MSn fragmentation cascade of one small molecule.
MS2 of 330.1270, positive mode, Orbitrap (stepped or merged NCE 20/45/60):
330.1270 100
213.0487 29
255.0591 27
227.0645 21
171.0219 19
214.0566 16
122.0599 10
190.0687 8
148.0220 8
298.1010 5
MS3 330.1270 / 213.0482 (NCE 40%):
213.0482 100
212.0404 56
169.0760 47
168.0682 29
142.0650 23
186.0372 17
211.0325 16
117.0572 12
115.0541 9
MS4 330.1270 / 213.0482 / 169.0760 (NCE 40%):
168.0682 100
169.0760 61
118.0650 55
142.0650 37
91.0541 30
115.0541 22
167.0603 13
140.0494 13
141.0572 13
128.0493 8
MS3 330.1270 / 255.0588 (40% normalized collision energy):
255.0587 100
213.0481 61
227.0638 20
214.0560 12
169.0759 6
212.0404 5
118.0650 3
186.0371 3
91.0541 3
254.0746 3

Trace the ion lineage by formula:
C17H20N3O2S+, minus C5H11NO2 gives C12H9N2S+, minus CS gives C11H9N2+
C17H20N3O2S+, minus C3H9NO gives C14H11N2OS+
{"adduct": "[M+H]+", "formula": "C17H19N3O2S", "smiles": "COCCNC(=O)CCc1csc2nc(-c3ccccc3)cn12"}
